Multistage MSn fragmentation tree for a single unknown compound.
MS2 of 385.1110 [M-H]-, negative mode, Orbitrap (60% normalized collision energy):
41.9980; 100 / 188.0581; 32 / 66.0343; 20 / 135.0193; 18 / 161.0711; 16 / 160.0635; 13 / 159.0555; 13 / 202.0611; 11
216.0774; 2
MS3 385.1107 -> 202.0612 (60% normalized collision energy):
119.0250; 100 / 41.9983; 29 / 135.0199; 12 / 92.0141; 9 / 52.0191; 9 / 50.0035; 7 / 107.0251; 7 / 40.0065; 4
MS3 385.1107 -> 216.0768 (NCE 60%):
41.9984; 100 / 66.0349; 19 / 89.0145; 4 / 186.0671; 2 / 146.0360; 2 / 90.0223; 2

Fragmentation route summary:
C19H15F2N4O3- -(C9H7F2NO)-> C10H8N3O2-
C19H15F2N4O3- -(C8H5F2NO)-> C11H10N3O2-
FORMULA: C19H16F2N4O3
SMILES: O=C(Cn1cc(-c2nc(C3CC3)no2)ccc1=O)NCc1ccc(F)cc1F
